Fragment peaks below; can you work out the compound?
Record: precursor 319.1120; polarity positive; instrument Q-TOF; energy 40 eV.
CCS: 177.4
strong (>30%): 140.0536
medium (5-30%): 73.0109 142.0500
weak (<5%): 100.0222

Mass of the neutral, [M+H]+ basis: 319.1120 - 1.0073 = 318.1047 Da
Considering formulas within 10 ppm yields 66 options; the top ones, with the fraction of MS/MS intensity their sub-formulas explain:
C11H21F3N2OS2 -0.1 ppm, 100%
C13H19FN2O4S -0.7 ppm, 100%
C16H18N2O3S +2.9 ppm, 100%
C14H20F2N2S2 +3.5 ppm, 100%
C11H19ClN6OS +5.6 ppm, 100%
On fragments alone C16H18N2O3S and C14H20F2N2S2 are a draw. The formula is C16H18N2O3S (+2.9 ppm, RDBE 9).
Proposed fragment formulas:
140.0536 C7H10NS+, loss of C9H9NO3
100.0222 C4H6NS+, loss of C12H13NO3
Rough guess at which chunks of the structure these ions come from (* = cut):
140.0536 *C(C)(C)c1ncc(C)s1
100.0222 *c1ncc(C)s1
Everything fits Cc1cnc(C(C)(C)NC(=O)Cc2ccc(C(=O)O)cc2)s1, a C16H18N2O3S molecule.
